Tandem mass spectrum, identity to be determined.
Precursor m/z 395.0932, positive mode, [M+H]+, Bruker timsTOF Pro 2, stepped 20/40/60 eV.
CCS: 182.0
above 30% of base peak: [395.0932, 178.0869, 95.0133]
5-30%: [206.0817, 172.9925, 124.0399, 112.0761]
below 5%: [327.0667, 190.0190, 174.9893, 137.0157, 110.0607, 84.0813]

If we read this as [M+H]+, the neutral should be 395.0932 - 1.0073 = 394.0859 Da.
Even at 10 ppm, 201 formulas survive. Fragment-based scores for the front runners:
C15H15FN6O4S -0.1 ppm, 100%
C12H20Cl2N8OS +0.4 ppm, 100%
C13H17F3N6OS2 +0.5 ppm, 100%
C14H17ClF2N4O5 +0.9 ppm, 100%
C19H20Cl2N2O3 +2.1 ppm, 100%
Result: C19H20Cl2N2O3 (+2.1 ppm, RDBE 10). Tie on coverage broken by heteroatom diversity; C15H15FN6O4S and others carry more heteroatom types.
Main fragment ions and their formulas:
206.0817 C11H12NO3+, loss of C8H9Cl2N
178.0869 C10H12NO2+, loss of C9H9Cl2NO
172.9925 C8H7Cl2+, loss of C11H14N2O3
124.0399 C6H6NO2+, loss of C13H15Cl2NO
112.0761 C6H10NO+, loss of C13H11Cl2NO2
95.0133 C5H3O2+, loss of C14H18Cl2N2O
Portions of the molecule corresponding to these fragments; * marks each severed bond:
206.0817 *C(=O)C1CCN(C(=O)c2ccco2)CC1
178.0869 *C1CCN(C(=O)c2ccco2)CC1
172.9925 *CCc1ccc(Cl)cc1Cl
95.0133 *C(=O)c1ccco1
Correct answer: O=C(NCCc1ccc(Cl)cc1Cl)C1CCN(C(=O)c2ccco2)CC1 with formula C19H20Cl2N2O3
